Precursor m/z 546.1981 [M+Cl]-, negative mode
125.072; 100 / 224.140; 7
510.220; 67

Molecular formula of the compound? C23H37N5O4S2
Which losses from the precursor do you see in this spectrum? ClH (hydrogen chloride) to 510.220
Structure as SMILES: CCNCCS(=O)(=O)NCC1(c2ccccc2)SC(NC(=O)C(C)(C)C)=NN1C(=O)C(C)(C)C
Proper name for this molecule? Litronesib
Instrument: Orbitrap ID-X
Collision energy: stepped or merged NCE 15/20/60
